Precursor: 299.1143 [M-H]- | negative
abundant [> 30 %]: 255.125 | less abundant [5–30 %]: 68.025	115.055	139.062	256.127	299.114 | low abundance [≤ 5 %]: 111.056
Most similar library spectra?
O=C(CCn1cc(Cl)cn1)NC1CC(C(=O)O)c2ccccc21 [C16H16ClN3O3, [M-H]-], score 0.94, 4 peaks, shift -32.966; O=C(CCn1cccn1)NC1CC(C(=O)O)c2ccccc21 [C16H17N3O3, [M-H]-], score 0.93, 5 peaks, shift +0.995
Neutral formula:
C15H16N4O3
What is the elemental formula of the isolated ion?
C15H15N4O3-
Annotated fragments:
255.125 C14H15N4O-; 139.062 C5H7N4O-; 68.025 C2H2N3-
Molecular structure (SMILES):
O=C(CCn1ccnn1)NC1CC(C(=O)O)c2ccccc21
MS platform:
Bruker timsTOF Pro 2
Energy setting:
20/40/60 eV combined
CCS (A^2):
176.5
